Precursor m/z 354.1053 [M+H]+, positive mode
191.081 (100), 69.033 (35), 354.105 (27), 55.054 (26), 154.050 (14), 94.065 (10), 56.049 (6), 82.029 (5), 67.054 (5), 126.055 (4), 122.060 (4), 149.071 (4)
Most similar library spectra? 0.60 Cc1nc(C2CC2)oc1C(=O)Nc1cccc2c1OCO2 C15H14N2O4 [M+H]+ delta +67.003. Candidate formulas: C16H14F3N3O3 (-2.0 ppm), C14H14ClF2N7 (+3.7 ppm), C13H23NO6S2 (+3.8 ppm); 53 CHNOPSFCl formulas within 5 ppm. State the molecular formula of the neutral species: C16H14F3N3O3. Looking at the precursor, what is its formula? C16H15F3N3O3+. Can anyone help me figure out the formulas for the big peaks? 191.081 C10H11N2O2+, 94.065 C6H8N+, 82.029 C4H4NO+, 69.033 C4H5O+, 56.049 C3H6N+. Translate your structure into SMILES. O=C(c1cc(C2CC2)on1)N1CC(Oc2ccnc(C(F)(F)F)c2)C1. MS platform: Orbitrap ID-X. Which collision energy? 20% (normalized).
